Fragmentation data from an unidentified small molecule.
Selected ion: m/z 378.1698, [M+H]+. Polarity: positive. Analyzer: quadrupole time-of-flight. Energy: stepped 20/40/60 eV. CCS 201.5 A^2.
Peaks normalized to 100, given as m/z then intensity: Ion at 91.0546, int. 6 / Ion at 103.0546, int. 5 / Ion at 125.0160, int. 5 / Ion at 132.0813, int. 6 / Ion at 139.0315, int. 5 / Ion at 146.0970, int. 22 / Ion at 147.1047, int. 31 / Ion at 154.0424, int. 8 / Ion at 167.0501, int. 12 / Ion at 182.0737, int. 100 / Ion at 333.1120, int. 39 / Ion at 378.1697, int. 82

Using [M+H]+, the arithmetic 378.1698 - 1.0073 gives 377.1625 Da for M.
formula_candidates=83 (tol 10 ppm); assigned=C18H24ClN5O2; error=+1.8 ppm; rdbe=9
Fragment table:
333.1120 C16H18ClN4O2+, loss of dimethylamine or ethylamine (C2H7N)
182.0737 C10H13ClN+, loss of C8H12N4O2
154.0424 C8H9ClN+, loss of C10H16N4O2
147.1047 C10H13N+, loss of C8H12ClN4O2
146.0970 C10H12N+, loss of C8H13ClN4O2
132.0813 C9H10N+, loss of C9H15ClN4O2
91.0546 C7H7+, loss of C11H18ClN5O2; benzyl/tropylium
Answer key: N-[1-(4-chlorophenyl)-2-(dimethylamino)ethyl]-1-(oxan-4-yl)-1H-1,2,3-triazole-4-carboxamide (C18H24ClN5O2); SMILES C1COCCC1n1cc(C(=O)NC(CN(C)C)c2ccc(Cl)cc2)nn1
Isomeric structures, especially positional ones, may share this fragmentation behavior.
